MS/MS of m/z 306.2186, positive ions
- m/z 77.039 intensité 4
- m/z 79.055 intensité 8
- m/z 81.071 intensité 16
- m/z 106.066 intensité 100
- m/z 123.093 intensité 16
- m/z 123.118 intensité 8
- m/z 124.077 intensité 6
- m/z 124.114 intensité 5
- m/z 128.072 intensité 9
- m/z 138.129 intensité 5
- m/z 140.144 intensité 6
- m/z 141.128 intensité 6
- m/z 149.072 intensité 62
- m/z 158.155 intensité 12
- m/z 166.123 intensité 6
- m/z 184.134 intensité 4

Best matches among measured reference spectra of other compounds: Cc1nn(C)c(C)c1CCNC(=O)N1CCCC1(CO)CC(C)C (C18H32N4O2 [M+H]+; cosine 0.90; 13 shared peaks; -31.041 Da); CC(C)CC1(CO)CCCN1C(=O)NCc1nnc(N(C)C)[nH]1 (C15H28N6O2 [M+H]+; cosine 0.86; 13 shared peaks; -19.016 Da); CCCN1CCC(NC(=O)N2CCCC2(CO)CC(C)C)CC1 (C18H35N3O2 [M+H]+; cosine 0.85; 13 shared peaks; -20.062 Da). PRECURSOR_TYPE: [M+H]+. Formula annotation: C17H27N3O2. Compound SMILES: n1c(C)cccc1CNC(=O)N1CCCC1(CO)CC(C)C. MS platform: Bruker timsTOF Pro 2. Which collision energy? 40 eV. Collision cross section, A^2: 174.3.
